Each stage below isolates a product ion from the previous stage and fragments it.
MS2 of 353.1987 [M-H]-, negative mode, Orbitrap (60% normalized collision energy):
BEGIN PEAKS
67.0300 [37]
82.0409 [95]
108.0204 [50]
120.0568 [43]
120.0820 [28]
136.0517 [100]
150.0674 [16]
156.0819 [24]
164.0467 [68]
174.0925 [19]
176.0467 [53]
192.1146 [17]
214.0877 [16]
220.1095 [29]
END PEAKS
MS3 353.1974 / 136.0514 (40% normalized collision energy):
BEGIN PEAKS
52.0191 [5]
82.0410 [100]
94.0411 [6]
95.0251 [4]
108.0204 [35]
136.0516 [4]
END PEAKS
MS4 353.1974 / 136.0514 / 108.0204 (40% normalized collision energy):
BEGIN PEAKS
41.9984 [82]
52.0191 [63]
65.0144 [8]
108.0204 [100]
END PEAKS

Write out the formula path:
C20H25N4O2-, minus C14H19NO gives C6H6N3O-, minus C2H4 gives C4H2N3O-
1. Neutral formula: C20H26N4O2
2. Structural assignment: Cc1cccc(N2CC(C(=O)Nc3ccnn3C(C)(C)C)CC2=O)c1C
